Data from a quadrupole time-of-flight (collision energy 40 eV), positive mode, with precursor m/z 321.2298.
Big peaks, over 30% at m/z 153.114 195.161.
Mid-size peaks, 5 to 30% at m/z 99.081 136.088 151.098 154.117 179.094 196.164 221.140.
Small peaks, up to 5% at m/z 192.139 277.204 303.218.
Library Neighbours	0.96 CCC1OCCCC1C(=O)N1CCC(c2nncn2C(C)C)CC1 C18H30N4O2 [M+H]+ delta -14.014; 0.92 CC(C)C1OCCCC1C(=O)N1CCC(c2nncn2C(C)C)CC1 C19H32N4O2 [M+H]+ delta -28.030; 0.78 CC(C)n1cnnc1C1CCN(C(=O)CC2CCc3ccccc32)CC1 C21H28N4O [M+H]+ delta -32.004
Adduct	[M+H]+
Neutral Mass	320.2212
Formula	C17H28N4O2
Precursor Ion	C17H29N4O2+
Fragments	195.161 C10H19N4+; 179.094 C8H11N4O+; 153.114 C7H13N4+; 151.098 C7H11N4+; 136.088 C7H10N3+
Smiles	CC1OCCCC1C(=O)N1CCC(c2nncn2C(C)C)CC1
Name	1-(2-methyloxane-3-carbonyl)-4-[4-(propan-2-yl)-4H-1,2,4-triazol-3-yl]piperidine
